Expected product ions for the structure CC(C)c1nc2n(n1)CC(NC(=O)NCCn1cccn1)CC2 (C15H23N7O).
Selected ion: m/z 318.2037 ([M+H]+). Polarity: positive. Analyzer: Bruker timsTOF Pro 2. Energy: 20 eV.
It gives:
<peaks>
{112.088, 10} = C5H10N3+
{138.067, 16} = C6H8N3O+
{181.145, 24} = C9H17N4+
{207.125, 100} = C10H15N4O+
{250.167, 5} = C12H20N5O+
{318.204, 100} = C15H24N7O+
</peaks>
